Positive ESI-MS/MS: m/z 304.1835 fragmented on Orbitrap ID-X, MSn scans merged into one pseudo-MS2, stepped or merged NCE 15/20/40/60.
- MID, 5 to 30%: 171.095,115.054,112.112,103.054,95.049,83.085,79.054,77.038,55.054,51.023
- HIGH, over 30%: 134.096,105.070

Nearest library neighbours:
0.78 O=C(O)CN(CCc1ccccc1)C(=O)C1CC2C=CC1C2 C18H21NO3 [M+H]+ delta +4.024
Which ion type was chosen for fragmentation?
[M+H]+
Neutral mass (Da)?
303.1769
Formulas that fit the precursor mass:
C16H27ClFNO (-1.0 ppm), C17H25N3S (-2.3 ppm), C11H24F3N3O3 (-2.5 ppm), C19H26ClN (+2.8 ppm), C9H24ClF2N7 (+4.1 ppm); 9 CHNOPSFCl formulas within 5 ppm
Chemical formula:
C17H25N3S
Which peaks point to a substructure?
77.038 = phenyl
Any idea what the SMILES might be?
S=C1NCN(CCc2ccccc2)CN1C1CCCCC1
